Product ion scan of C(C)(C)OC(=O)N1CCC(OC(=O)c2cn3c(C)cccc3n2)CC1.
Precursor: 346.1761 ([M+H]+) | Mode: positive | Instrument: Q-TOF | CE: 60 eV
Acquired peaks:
M/Z	Abundance (%)	label
67.054	2	C5H7+
77.038	3	C6H5+
78.034	2	C5H4N+
84.081	32	C5H10N+
103.030	5
104.050	18	C7H6N+
128.071	4	C6H10NO2+
131.061	65	C8H7N2+
159.056	100	C9H7N2O+
